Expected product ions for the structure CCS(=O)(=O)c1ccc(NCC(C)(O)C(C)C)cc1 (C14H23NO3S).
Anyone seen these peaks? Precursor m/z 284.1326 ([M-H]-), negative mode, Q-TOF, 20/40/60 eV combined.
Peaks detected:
INTENSE, over 30% | 139.9939 [C6H4O2S-]; 169.0330 [C8H9O2S-]; 198.0600 [C9H12NO2S-]; 284.1332 [C14H22NO3S-]
MODERATE, 5 to 30% | 63.9637 [O2S-]; 76.0323 [C6H4-]; 93.0025 [C2H5O2S-]; 171.0487 [C8H11O2S-]
CCS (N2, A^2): 171.6
